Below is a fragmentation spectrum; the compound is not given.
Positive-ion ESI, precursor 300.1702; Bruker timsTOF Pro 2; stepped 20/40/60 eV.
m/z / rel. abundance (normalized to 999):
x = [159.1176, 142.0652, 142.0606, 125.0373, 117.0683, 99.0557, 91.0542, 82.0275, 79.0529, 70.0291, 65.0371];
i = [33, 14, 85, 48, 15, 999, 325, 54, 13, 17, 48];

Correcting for [M+H]+, the parent compound comes out at 300.1702 - 1.0073 = 299.1629 Da.
A 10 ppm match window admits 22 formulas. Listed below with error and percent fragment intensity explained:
C12H22ClN7 +1.3 ppm, 96%
C17H21N3O2 -1.5 ppm, 100%
C10H18FN9O +3.6 ppm, 96%
C14H22FN3O3 -5.3 ppm, 96%
C13H17N9 +7.5 ppm, 95%
The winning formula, C17H21N3O2, shows a -1.5 ppm deviation and RDBE 9.
The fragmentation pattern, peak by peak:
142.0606 C5H8N3O2+, loss of C12H14
99.0557 C4H7N2O+, loss of C13H15NO
91.0542 C7H7+, loss of C10H15N3O2; benzyl/tropylium
82.0275 C4H4NO+, loss of C13H18N2O
65.0371 C5H5+, loss of C12H17N3O2
Candidate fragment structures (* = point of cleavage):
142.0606 *NC(=O)NCc1ccon1
99.0557 *NCc1ccon1
91.0542 *Cc1ccccc1
82.0275 *Cc1ccon1
The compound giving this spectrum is 1-(1-benzylcyclopentyl)-3-[(1,2-oxazol-3-yl)methyl]urea, C17H21N3O2, SMILES O=C(NCc1ccon1)NC1(Cc2ccccc2)CCCC1.
